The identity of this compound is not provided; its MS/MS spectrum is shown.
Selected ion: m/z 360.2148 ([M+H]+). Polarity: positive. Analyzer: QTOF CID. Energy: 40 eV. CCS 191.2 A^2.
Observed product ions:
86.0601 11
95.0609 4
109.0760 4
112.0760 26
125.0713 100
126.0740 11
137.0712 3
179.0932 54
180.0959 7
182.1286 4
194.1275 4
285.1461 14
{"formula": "C17H25N7O2", "rdbe": "9", "smiles": "CCNC(=O)c1ccc(NCC2OCCN(C)C2c2ccnn2C)nn1", "name": "N-ethyl-6-({[(2S,3S)-4-methyl-3-(1-methyl-1H-pyrazol-5-yl)morpholin-2-yl]methyl}amino)pyridazine-3-carboxamide"}
